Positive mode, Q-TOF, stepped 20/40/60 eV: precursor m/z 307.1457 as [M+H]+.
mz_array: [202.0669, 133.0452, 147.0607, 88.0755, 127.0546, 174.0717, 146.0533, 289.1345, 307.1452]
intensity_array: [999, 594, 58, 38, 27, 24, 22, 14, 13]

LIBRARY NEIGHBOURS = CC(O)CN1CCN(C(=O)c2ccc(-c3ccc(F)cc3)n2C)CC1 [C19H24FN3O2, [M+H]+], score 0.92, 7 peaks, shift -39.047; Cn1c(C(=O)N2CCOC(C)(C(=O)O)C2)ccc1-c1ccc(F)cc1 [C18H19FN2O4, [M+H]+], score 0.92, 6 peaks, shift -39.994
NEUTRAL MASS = 306.1380
FORMULA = C16H19FN2O3
GROUPS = amide; alcohol; benzene ring; aryl fluoride
SMILES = Cn1c(C(=O)NC(C)(CO)CO)ccc1-c1ccc(F)cc1
NAME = N-(1,3-dihydroxy-2-methylpropan-2-yl)-5-(4-fluorophenyl)-1-methyl-1H-pyrrole-2-carboxamide
